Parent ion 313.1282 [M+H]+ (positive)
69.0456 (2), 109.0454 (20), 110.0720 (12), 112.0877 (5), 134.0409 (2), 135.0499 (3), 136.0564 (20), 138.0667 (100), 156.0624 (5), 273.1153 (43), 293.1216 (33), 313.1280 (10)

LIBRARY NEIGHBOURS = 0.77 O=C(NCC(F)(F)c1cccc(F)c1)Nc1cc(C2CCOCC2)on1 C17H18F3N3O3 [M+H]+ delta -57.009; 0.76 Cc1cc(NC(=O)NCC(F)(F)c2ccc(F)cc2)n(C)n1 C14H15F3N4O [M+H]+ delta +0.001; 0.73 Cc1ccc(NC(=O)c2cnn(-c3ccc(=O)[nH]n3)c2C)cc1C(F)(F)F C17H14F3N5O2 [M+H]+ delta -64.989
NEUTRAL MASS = 312.1198
FORMULA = C14H15F3N4O
FRAGMENTS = 293.1216 C14H15F2N4O+; 273.1153 C14H14FN4O+; 156.0624 C8H8F2N+; 138.0667 C6H8N3O+; 112.0877 C5H10N3+
RDBE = 8
SMILES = Fc1cccc(C(F)(F)CNC(=O)Nc2cc(C)n(C)n2)c1
INSTRUMENT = Bruker timsTOF Pro 2
COLLISION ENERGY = 20/40/60 eV combined
CCS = 174.1
